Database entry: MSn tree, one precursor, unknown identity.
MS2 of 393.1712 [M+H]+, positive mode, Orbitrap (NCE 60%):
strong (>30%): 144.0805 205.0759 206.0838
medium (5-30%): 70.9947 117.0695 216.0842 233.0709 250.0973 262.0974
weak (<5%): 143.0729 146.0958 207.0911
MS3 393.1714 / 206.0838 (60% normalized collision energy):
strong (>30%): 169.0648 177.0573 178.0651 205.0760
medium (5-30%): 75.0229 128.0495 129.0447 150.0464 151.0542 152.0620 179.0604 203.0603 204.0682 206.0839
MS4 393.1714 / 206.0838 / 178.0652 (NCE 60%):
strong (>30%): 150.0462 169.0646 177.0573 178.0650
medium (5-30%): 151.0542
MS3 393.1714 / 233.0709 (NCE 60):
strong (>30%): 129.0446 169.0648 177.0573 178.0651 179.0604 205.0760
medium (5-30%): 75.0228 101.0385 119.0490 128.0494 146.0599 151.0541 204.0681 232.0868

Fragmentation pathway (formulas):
C25H21N4O+, minus C11H11N2O gives C14H10N2+, minus CH2N gives C13H8N+
C25H21N4O+, minus C10H12N2 gives C15H9N2O+
1. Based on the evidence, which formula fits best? C25H20N4O
2. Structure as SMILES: O=C(NCCc1c[nH]c2ccccc12)c1cc(-c2ccncc2)nc2ccccc12
